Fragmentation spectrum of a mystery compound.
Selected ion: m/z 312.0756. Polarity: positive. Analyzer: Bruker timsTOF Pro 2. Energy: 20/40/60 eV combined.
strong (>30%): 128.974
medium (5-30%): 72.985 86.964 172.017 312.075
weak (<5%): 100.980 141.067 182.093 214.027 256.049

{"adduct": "[M+H]+", "formula": "C13H14ClN3O4", "smiles": "CCc1nnc(C2CN(C(=O)c3ccoc3Cl)CCO2)o1"}
